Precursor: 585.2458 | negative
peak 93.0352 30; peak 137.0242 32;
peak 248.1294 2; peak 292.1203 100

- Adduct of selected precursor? [2M-H]-
- Exact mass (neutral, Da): 293.1263
- Chemical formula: C15H19NO5
- Which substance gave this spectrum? 4-{2-[(oxan-4-yl)formamido]ethoxy}benzoic acid
- Connectivity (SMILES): O=C(O)c1ccc(OCCNC(=O)C2CCOCC2)cc1
- Instrument: Bruker timsTOF Pro 2
- Collision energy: 20/40/60 eV combined
- Collision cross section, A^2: 236.1
